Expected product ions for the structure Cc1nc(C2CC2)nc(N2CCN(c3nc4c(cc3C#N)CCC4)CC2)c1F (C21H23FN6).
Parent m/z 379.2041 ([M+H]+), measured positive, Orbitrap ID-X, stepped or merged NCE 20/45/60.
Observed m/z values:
STRONG [over 30%]: 186.103 [C11H12N3+] / 194.109 [C10H13FN3+] / 212.118 [C13H14N3+] / 379.204 [C21H24FN6+]
MEDIUM [5 to 30%]: 161.071 / 166.090 [C9H11FN2+] / 167.098 / 174.103 [C10H12N3+] / 213.114 [C12H13N4+]
WEAK [up to 5%]: 151.067 [C8H8FN2+] / 153.082 [C8H10FN2+] / 184.087 [C11H10N3+]
